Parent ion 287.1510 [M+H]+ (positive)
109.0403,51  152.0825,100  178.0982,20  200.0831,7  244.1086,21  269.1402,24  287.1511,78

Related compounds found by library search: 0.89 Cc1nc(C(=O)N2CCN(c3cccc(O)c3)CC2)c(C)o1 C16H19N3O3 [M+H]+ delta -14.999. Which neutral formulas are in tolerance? C15H18N4O2 (+2.6 ppm), C10H24FN2O4P (-7.2 ppm), C10H18F4N4O (+7.2 ppm); 22 CHNOPSFCl formulas within 10 ppm. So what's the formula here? C15H18N4O2. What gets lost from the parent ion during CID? H2O (water) to 269.1402. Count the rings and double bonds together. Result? 9. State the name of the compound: 2-[4-(1-methyl-1H-imidazole-4-carbonyl)piperazin-1-yl]phenol. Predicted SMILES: Cn1cnc(C(=O)N2CCN(c3ccccc3O)CC2)c1. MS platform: Bruker timsTOF Pro 2. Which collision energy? 20 eV. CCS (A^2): 169.2.
